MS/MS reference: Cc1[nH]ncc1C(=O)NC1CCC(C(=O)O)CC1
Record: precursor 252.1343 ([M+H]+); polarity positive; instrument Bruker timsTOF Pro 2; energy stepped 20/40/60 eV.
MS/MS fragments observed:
79.0547 2
81.0706 6
109.0404 100
126.0668 2
126.0921 6
144.1025 5
252.1348 7
